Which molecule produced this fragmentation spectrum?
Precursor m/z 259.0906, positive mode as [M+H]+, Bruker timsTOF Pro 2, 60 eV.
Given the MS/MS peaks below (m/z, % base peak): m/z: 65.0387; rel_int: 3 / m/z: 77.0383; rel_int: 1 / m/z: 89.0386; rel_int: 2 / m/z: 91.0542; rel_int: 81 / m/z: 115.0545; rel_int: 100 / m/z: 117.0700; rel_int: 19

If [M+H]+ is correct, the neutral compound is 259.0906 - 1.0073 = 258.0833 Da.
Formula: C14H14N2OS, +2.5 ppm, RDBE 9 (one of 27 candidates at 10 ppm).
Fragment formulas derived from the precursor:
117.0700 C9H9+, loss of C5H6N2OS
115.0545 C9H7+, loss of C5H8N2OS
91.0542 C7H7+, loss of C7H8N2OS
This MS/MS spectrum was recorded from C(=O)(Nc1nc(C)cs1)C1(c2ccccc2)CC1, which has the formula C14H14N2OS.
